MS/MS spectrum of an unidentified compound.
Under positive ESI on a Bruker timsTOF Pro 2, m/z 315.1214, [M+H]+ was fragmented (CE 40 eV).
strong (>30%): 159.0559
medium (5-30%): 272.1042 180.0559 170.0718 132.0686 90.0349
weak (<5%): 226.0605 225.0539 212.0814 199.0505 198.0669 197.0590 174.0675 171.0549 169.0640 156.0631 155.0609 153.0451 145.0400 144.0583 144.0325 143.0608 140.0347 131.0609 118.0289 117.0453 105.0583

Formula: C14H14N6O3
Smiles: COCc1cc(C(=O)Nc2cccc(-c3nnnn3C)c2)no1
Name: 5-(methoxymethyl)-N-[3-(1-methyl-1H-1,2,3,4-tetrazol-5-yl)phenyl]-1,2-oxazole-3-carboxamide
